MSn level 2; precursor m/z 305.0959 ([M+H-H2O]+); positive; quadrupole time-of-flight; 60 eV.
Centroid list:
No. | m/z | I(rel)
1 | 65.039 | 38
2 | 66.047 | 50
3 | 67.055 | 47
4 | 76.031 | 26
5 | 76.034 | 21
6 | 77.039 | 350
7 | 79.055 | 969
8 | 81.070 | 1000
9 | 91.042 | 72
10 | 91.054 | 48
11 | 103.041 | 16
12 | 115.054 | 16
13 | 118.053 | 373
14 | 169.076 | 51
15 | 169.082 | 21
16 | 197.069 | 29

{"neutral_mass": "322.0987", "precursor_ion": "C15H17N2O3S+", "formula": "C15H18N2O4S", "smiles": "CS(=O)(=O)c1ccc(-c2noc(CC3(O)CCCC3)n2)cc1", "name": "1-{[3-(4-methanesulfonylphenyl)-1,2,4-oxadiazol-5-yl]methyl}cyclopentan-1-ol"}
